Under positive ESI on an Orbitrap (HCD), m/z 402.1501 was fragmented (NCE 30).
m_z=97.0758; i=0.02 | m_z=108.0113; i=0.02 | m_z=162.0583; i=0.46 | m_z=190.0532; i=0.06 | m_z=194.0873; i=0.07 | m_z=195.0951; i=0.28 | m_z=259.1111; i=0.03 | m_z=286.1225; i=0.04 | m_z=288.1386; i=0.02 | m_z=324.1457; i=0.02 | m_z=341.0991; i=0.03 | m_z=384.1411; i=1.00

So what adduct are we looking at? [M+H]+
Candidate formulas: C19H26Cl2FN3O (-2.2 ppm), C17H27N3O4S2 (-3.7 ppm), C13H24FN3O10 (-4.4 ppm); 62 CHNOPSFCl formulas within 5 ppm
Provide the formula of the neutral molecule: C17H27N3O4S2
What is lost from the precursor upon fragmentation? H2O (water) to 384.1411
Q: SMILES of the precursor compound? C1CN(S(C)(=O)=O)CCC1C(=O)N1CCN(CC(O)c2cccs2)CC1
